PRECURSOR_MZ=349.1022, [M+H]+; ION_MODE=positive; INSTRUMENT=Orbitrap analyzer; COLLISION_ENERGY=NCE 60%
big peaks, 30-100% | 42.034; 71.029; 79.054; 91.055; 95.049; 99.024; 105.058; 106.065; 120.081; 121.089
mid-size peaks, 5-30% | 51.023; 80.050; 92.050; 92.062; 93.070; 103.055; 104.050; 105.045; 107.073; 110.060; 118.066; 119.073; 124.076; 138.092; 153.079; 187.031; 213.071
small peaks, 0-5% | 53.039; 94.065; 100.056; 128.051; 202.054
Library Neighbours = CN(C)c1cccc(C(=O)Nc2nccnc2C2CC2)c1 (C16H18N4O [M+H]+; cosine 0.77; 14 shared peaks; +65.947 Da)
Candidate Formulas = C15H11F3N6O (+0.8 ppm), C14H18F2N2O4S (-1.8 ppm), C12H24Cl2FN2O2P (+3.7 ppm); 52 CHNOPSFCl formulas within 5 ppm
Formula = C14H18F2N2O4S
Fragments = 121.089 C8H11N+, 120.081 C8H10N+, 105.058 C7H7N+, 79.054 C6H7+, 42.034 C2H4N+
Smiles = CN(C)c1cccc(S(=O)(=O)N2CCC(F)(F)C(C(=O)O)C2)c1
